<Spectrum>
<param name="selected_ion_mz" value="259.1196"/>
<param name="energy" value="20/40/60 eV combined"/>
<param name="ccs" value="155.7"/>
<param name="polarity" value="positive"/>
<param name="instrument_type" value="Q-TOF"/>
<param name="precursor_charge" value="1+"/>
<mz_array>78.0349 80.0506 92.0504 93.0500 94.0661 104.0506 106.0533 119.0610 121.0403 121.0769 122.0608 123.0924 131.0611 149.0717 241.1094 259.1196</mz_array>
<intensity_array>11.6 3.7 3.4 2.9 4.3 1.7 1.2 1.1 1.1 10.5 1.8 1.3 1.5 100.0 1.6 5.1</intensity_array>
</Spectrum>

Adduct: [M+H]+
Neutral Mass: 258.1117
Precursor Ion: C13H15N4O2+
Fragments: 149.0717 C8H9N2O+; 121.0769 C7H9N2+; 92.0504 C6H6N+; 80.0506 C5H6N+; 78.0349 C5H4N+
Formula: C13H14N4O2
Rdbe: 9
Groups: amide; phenol; aniline nitrogen; pyridine
Smiles: CN(C)c1ncccc1C(=O)Nc1ncccc1O
